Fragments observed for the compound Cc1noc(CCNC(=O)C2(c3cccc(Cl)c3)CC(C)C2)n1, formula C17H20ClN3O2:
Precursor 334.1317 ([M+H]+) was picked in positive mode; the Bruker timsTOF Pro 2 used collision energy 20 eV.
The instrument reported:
"m/z","height"
"111.0555","53"
"143.0860","27"
"144.0931","38"
"179.0625","1000"
"224.0842","159"
"334.1319","125"
Collision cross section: 179.5
